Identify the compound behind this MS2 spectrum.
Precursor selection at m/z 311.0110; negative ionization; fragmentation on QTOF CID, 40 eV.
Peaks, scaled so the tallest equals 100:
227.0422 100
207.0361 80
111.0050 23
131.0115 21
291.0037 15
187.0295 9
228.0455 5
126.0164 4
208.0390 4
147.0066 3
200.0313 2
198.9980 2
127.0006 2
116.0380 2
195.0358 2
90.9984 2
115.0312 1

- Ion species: [M-H]-
- Formula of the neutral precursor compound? C13H7F3N2O2S
- SMILES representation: N#Cc1cccc(NS(=O)(=O)c2c(F)cc(F)cc2F)c1
- Assigned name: N-(3-cyanophenyl)-2,4,6-trifluorobenzene-1-sulfonamide
